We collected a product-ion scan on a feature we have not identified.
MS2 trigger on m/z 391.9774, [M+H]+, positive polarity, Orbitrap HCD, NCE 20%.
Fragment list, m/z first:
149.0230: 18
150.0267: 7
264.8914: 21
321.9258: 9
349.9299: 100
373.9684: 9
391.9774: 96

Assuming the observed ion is [M+H]+, M is 391.9774 - 1.0073 = 390.9701 Da.
Elemental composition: C11H11ClIN5O, +1.1 ppm, RDBE 8.
Product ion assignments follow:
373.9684 C11H10ClIN5+, loss of water (H2O)
349.9299 C8H6ClIN5O+, loss of propene (C3H6)
264.8914 C7H3ClIO+, loss of C4H9N5
It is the C11H11ClIN5O compound drawn as CCCn1nnc(NC(=O)c2cc(I)ccc2Cl)n1.
